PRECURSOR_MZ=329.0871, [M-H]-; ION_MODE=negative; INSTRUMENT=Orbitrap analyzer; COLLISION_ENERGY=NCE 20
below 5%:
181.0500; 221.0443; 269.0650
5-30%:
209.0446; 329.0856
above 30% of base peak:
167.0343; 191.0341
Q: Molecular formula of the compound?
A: C14H18O9
Q: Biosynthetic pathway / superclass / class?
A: Polyketides / Phloroglucinols
Q: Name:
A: Phloracetophenone 4'-O-glucoside
Q: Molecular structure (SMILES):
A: CC(=O)c1c(O)cc(OC2OC(CO)C(O)C(O)C2O)cc1O
Q: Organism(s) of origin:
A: Rhododendron ferrugineum, Bursera simaruba
